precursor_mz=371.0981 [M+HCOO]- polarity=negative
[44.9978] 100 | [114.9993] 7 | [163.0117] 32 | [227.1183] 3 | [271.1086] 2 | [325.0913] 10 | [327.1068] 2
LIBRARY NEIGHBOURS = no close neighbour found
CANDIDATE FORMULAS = C9H19N4O7P (+2.3 ppm), C14H13F3N4O2 (+2.6 ppm), C13H24Cl2N2OS (+3.9 ppm), C12H18N6OS2 (+4.7 ppm); 34 CHNOPSFCl formulas within 5 ppm
FORMULA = C14H13F3N4O2
PRECURSOR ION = C15H14F3N4O4-
FRAGMENTS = 325.0913 C14H12F3N4O2-
SMILES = O=C(Cc1cccnc1)NCCn1nc(C(F)(F)F)ccc1=O
INSTRUMENT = Orbitrap ID-X
COLLISION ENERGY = NCE 15/20/60 merged
